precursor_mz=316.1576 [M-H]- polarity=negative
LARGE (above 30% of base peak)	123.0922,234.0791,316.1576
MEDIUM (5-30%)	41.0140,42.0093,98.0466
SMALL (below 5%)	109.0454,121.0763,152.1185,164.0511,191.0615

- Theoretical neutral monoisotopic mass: 317.1652
- What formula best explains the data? C16H20FN5O
- Structure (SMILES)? C(=O)(Cc1ccc(F)cc1)NCc1nnnn1C1CCCCC1
- Instrument: Orbitrap ID-X
- Collision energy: merged NCE 20/30/60
